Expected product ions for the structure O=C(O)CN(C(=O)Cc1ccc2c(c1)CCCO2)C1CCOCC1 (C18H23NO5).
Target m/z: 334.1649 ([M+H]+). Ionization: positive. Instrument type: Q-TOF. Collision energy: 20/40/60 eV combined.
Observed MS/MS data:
| Ion m/z | rel_int | ion |
| --- | --- | --- |
| 88.0399 | 7 | C3H6NO2+ |
| 91.0550 | 12 | C7H7+ |
| 114.0925 | 2 | C6H12NO+ |
| 119.0499 | 14 | C8H7O+ |
| 147.0814 | 100 | C10H11O+ |
| 160.0978 | 57 | C7H14NO3+ |
| 334.1653 | 5 | C18H24NO5+ |
Ion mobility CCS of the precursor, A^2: 182.8
